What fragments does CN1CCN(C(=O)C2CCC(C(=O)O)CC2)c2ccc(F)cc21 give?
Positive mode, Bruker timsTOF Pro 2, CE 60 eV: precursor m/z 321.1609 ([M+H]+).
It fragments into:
77.0391 | 5% (C6H5+)
79.0547 | 36% (C6H7+)
81.0703 | 100% (C6H9+)
112.0562 | 3%
137.0514 | 11% (C7H6FN2+)
151.0670 | 40% (C8H8FN2+)
152.0743 | 34% (C8H9FN2+)
165.0820 | 4% (C9H10FN2+)
166.0899 | 5% (C9H11FN2+)
Ion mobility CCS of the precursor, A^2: 177.1
